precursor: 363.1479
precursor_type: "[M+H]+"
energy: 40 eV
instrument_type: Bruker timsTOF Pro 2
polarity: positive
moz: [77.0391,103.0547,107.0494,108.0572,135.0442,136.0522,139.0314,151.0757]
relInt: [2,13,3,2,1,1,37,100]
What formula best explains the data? C19H23ClN2O3
In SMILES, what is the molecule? COc1ccc(CNC(=O)CNC(C)c2ccccc2Cl)cc1OC
What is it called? 2-{[1-(2-chlorophenyl)ethyl]amino}-N-[(3,4-dimethoxyphenyl)methyl]acetamide
